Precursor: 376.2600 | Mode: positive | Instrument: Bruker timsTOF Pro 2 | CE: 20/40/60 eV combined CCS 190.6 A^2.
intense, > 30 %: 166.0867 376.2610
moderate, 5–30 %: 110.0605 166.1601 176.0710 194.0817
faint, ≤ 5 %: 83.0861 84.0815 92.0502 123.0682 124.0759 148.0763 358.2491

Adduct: [M+H]+
Formula: C21H33N3O3
Smiles: O=c1cc(C)ccn1CC(C)(O)C(=O)NC1CCN(C2CCCCC2)CC1
